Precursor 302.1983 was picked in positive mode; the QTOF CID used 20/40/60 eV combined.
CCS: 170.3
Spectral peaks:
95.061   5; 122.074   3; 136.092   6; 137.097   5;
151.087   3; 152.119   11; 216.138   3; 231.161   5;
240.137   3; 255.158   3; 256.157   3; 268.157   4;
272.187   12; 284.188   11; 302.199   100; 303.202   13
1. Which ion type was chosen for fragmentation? [M+H]+
2. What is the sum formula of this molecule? C16H23N5O
3. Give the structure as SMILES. Cn1nccc1C1OCCC1Nc1cc(C(C)(C)C)ncn1
4. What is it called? 6-tert-butyl-N-[(2S,3S)-2-(1-methyl-1H-pyrazol-5-yl)oxolan-3-yl]pyrimidin-4-amine
